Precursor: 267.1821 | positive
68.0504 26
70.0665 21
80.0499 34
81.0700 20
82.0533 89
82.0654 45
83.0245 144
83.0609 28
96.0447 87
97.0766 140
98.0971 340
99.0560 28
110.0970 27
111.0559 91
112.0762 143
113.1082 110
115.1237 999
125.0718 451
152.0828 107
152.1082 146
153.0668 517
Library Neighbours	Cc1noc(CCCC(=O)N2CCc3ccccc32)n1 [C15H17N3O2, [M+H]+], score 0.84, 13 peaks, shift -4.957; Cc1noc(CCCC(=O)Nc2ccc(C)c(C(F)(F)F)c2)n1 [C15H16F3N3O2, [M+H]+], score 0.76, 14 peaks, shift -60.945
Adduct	[M+H]+
Neutral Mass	266.1743
Formula	C13H22N4O2
Fragments	153.0668 C7H9N2O2+, 152.1082 C9H14NO+, 125.0718 C6H9N2O+, 115.1237 C6H15N2+, 112.0762 C6H10NO+, 98.0971 C6H12N+, 97.0766 C5H9N2+, 83.0245 C3H3N2O+
Smiles	Cc1noc(CCCC(=O)N2CC(C)NC(C)C2)n1
Instrument	Bruker timsTOF Pro 2
Collision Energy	40 eV
Ccs	162.5
